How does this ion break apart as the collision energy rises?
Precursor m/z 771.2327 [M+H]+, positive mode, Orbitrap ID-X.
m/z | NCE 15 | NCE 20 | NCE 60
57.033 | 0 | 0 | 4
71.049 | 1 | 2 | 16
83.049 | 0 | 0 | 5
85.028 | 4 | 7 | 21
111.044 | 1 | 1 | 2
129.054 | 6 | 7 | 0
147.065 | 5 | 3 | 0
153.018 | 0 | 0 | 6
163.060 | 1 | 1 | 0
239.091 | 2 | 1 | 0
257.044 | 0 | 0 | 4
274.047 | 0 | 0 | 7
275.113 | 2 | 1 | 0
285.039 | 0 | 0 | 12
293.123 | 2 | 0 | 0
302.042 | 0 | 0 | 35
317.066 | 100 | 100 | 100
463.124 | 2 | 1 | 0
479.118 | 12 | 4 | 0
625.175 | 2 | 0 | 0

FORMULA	C34H42O20
CLASS	Phenylpropanoids and polyketides > Flavonoids > Flavonoid glycosides
NP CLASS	Shikimates and Phenylpropanoids; Flavonoids
SMILES	COc1cc(-c2oc3cc(O)cc(O)c3c(=O)c2OC2OC(COC3OC(C)C(O)C(O)C3O)C(O)C(O)C2OC2OC(C)C(O)C(O)C2O)ccc1O
NAME	Typhaneoside
REPORTED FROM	Calendula officinalis
